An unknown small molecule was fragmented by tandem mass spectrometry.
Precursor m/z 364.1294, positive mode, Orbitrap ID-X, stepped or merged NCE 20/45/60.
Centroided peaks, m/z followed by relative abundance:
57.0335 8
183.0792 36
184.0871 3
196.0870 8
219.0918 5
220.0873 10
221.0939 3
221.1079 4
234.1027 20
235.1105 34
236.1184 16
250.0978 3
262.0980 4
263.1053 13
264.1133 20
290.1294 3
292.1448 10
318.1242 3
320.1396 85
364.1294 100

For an [M+H]+ ion, the uncharged species has mass 364.1294 - 1.0073 = 363.1221 Da.
49 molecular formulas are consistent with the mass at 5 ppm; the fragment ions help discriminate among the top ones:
C11H19FN7O4P +0.3 ppm, 95%
C13H22F4NO4P -0.4 ppm, 95%
C20H17N3O4 +0.6 ppm, 99%
C12H18F5N3O4 +1.0 ppm, 94%
C10H15F2N9O4 +1.7 ppm, 99%
Result: C20H17N3O4 (+0.6 ppm, RDBE 14). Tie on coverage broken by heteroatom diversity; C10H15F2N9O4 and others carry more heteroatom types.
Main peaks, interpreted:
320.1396 C19H18N3O2+, loss of carbon dioxide (CO2)
292.1448 C18H18N3O+, loss of C2O3
264.1133 C16H14N3O+, loss of C4H4O3
236.1184 C15H14N3+, loss of C5H4O4
234.1027 C15H12N3+, loss of C5H6O4
220.0873 C14H10N3+, loss of C6H8O4
57.0335 C3H5O+, loss of C17H13N3O3
Possible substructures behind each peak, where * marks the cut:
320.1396 *Cc1c(C(*)(O)CC)cc2n(c1=O)Cc1cc3c(N)cccc3nc1-2
264.1133 *Cc1c(*)cc2n(c1=O)Cc1cc3c(N)cccc3nc1-2
57.0335 *C(*)(O)CC
Here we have 9-Aminocamptothecin, C20H17N3O4, whose SMILES is C1OC(=O)C(O)(CC)c2cc3n(c(=O)c21)Cc1cc2c(N)cccc2nc1-3.
Stereochemistry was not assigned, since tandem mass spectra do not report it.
